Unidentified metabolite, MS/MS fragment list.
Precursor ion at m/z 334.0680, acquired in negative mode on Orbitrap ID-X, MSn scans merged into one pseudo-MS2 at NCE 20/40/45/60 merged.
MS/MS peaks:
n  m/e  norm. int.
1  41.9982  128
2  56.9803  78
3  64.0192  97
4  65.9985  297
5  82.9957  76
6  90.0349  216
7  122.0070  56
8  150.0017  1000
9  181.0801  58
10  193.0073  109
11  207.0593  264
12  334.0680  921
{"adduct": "[M-H]-", "neutral_mass": "335.0762", "precursor_ion": "C15H16N3O2S2-", "fragments": "207.0593 C10H11N2OS-; 150.0017 C7H4NOS-; 41.9982 CNO-", "diagnostic_ions": "41.9982 = cyanate", "formula": "C15H17N3O2S2", "rdbe": "9", "groups": "amide; tertiary amine; thiophene", "smiles": "CCN1CCc2c(sc(NC(=O)c3cccs3)c2C(N)=O)C1"}
